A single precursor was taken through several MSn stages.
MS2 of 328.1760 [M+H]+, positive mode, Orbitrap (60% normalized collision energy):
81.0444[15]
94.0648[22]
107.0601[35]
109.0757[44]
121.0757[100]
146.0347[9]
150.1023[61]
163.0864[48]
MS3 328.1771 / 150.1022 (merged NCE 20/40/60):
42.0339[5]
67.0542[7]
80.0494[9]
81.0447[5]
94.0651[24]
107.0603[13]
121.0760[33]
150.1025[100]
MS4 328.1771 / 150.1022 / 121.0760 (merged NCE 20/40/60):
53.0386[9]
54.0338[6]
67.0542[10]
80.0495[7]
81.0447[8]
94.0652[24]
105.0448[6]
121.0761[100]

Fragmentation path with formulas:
C17H22N5O2+, minus C9H10N2O2 gives C8H12N3+, minus CH3N gives C7H9N2+
What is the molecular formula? C17H21N5O2. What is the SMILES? CC(=O)Nc1cccc(NC(=O)CN2Cc3cn[nH]c3C(C)C2)c1.
